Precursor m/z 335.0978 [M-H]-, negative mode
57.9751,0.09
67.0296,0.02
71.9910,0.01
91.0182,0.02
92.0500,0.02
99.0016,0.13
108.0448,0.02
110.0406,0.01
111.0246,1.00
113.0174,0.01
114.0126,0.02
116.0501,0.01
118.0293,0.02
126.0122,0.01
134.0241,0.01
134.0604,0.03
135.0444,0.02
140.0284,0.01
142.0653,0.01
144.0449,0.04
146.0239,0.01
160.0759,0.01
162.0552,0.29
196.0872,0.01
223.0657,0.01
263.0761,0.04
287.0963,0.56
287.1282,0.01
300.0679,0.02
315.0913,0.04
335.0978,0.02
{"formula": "C15H17FN4O2S", "smiles": "Cc1nnc(N2CC(NC(=O)C(C)Oc3ccccc3F)C2)s1", "instrument": "Orbitrap ID-X", "collision_energy": "stepped or merged NCE 15/20/60"}
